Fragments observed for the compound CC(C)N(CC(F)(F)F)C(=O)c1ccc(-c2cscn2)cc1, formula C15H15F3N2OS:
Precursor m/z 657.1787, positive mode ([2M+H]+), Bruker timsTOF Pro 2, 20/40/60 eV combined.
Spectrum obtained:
strong: 287.0464 [C12H10F3N2OS+] / 329.0933 [C15H16F3N2OS+] | medium: 162.0380 / 188.0167 [C10H6NOS+]
